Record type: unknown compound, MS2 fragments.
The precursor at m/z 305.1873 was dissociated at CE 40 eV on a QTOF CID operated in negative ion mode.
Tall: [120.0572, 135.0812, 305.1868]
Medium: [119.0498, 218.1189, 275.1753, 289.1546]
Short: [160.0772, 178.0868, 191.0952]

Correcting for [M-H]-, the parent compound comes out at 305.1873 + 1.0073 = 306.1946 Da.
14 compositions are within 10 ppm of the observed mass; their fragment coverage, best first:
C17H26N2O3 +0.8 ppm, 99%
C10H26N8OS -1.5 ppm, 86%
C11H27N6O2P +4.1 ppm, 86%
C10H23FN8O2 +5.8 ppm, 76%
C13H22N8O +9.5 ppm, 76%
Formula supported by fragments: C17H26N2O3, +0.8 ppm, RDBE 6.
Assign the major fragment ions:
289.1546 C16H21N2O3-, loss of CH4
275.1753 C16H23N2O2-, loss of formaldehyde (CH2O)
218.1189 C13H16NO2-, loss of morpholine (C4H9NO)
135.0812 C9H11O-, loss of C8H14N2O2
120.0572 C8H8O-, loss of C9H17N2O2
119.0498 C8H7O-, loss of C9H18N2O2
Everything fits 2-hydroxy-N-[2-(morpholin-4-yl)propyl]-4-(propan-2-yl)benzamide, C17H26N2O3, SMILES Oc1cc(C(C)C)ccc1C(=O)NCC(C)N1CCOCC1.
